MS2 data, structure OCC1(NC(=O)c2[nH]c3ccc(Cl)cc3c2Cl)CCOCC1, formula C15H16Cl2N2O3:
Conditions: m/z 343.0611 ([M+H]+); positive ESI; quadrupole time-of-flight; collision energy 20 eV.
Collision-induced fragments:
(97.065,0.13) = C6H9O+;
(115.076,0.05) = C6H11O2+;
(211.967,0.10) = C9H4Cl2NO+;
(228.994,1.00) = C9H7Cl2N2O+;
(260.107,0.18);
(325.052,0.07) = C15H15Cl2N2O2+;
(343.061,0.09) = C15H17Cl2N2O3+
